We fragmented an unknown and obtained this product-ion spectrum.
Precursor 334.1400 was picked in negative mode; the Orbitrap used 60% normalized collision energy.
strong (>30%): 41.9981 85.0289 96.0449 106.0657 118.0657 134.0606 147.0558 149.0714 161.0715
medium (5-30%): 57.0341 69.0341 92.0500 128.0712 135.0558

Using [M-H]-, the arithmetic 334.1400 + 1.0073 gives 335.1473 Da for M.
Considering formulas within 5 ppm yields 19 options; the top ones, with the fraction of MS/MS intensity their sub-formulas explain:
C10H22N7O4P +0.6 ppm, 100%
C17H22FN3OS +1.5 ppm, 89%
C14H23F2N3O2S -1.9 ppm, 100%
C16H21N3O5 -2.5 ppm, 100%
C14H20F3N3O3 +4.8 ppm, 100%
Tied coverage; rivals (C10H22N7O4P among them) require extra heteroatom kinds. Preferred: C16H21N3O5, -2.5 ppm, RDBE 8.
Subformula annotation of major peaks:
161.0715 C9H9N2O-, loss of C7H11NO4
149.0714 C8H9N2O-, loss of C8H11NO4
134.0606 C8H8NO-, loss of C8H12N2O4
96.0449 C5H6NO-, loss of C11H14N2O4
41.9981 CNO-, loss of C15H20N2O4; cyanate
The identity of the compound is O(C)C(C)(C(=O)O)C(=O)N1CCN(c2ccc(C(N)=O)cc2)CC1, formula C16H21N3O5.
